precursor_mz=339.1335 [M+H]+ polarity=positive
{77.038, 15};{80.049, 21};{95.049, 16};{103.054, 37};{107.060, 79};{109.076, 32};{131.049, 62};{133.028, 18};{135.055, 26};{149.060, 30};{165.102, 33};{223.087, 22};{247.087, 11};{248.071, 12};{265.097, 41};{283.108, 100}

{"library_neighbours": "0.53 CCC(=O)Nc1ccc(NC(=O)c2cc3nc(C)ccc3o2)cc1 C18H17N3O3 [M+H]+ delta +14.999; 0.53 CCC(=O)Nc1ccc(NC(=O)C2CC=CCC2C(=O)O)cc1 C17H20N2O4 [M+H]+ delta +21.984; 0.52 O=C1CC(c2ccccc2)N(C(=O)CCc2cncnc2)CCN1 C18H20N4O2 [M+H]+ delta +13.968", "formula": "C19H18N2O4", "precursor_ion": "C19H19N2O4+", "rdbe": "12", "smiles": "CCC(=O)Nc1ccc(NC(=O)CC2OC(=O)c3ccccc32)cc1", "instrument": "Orbitrap ID-X, MSn scans merged into one pseudo-MS2", "collision_energy": "NCE 15/20/40/60 merged"}
